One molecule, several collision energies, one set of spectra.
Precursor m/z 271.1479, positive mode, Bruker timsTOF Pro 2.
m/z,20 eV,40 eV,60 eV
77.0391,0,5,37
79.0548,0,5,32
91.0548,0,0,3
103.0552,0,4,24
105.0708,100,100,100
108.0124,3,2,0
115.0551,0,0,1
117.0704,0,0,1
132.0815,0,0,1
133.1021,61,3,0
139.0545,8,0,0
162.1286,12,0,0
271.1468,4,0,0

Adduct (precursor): [M+H]+
Which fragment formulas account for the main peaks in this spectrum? 162.1286 C11H16N+, 133.1021 C10H13+, 105.0708 C8H9+, 103.0552 C8H7+, 79.0548 C6H7+, 77.0391 C6H5+
What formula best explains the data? C13H22N2O2S
Putative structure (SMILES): Cc1ccc(CC(C)N(C)S(=O)(=O)N(C)C)cc1
